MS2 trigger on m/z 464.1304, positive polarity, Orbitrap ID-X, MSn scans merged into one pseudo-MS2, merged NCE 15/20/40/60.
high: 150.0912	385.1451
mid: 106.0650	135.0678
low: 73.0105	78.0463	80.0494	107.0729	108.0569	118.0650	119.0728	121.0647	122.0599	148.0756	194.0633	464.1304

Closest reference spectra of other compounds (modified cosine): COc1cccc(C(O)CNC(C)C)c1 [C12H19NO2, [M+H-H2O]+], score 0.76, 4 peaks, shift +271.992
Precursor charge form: [M+H]+
Formulas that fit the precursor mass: C17H21F3N5O5P (-0.3 ppm), C21H25N3O5S2 (-0.9 ppm), C12H24F2N7O6PS (+3.6 ppm), C24H24F3NOS2 (-4.4 ppm), C12H26ClN7O8S (-4.5 ppm); 151 CHNOPSFCl formulas within 5 ppm
Which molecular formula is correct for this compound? C21H25N3O5S2
Connectivity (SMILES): S(C)(=O)(=O)N(c1ccc(OC)cc1)C(C)C(=O)NN=Cc1ccc(OC2CSC2)cc1
Can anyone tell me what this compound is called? N-(4-methoxyphenyl)-N-(1-methyl-2-oxo-2-{2-[4-(3-thietanyloxy)benzylidene]hydrazino}ethyl)methanesulfonamide
